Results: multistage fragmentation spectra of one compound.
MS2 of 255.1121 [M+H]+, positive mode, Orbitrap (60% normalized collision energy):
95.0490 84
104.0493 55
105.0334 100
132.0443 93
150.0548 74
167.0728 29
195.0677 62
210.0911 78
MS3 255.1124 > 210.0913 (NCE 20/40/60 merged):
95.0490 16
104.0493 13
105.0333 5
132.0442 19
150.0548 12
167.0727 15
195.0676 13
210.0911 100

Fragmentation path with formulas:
C15H15N2O2+ -(CH3NO)-> C14H12NO+
{"formula": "C15H14N2O2", "smiles": "c1cccc(C(=O)c2cccc(CC(N)=O)c2N)c1", "name": "Nepafenac"}
